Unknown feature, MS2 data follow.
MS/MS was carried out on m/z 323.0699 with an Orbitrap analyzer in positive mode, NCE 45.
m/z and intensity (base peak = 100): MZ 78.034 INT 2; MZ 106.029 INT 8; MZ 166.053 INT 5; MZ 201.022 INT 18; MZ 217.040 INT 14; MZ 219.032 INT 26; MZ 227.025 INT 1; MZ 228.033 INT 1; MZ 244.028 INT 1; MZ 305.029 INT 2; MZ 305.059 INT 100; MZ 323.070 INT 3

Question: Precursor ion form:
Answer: [M+H]+
Question: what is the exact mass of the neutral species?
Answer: 322.0621
Question: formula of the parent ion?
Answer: C17H12ClN4O+
Question: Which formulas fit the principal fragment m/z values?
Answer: 305.059 C17H10ClN4+, 201.022 C11H6ClN2+, 106.029 C6H4NO+
Question: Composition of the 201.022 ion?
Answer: C11H6ClN2+
Question: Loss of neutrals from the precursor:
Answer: H2O (water) to 305.059
Question: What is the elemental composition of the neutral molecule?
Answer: C17H11ClN4O
Question: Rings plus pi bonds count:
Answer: 14
Question: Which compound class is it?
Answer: Indoles and derivatives / Pyridoindoles
Question: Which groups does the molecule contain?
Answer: amide; benzene ring; pyridine; indole; aryl chloride
Question: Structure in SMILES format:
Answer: O=C(Nc1cc(Cl)cc2c1[nH]c1cnccc12)c1cccnc1
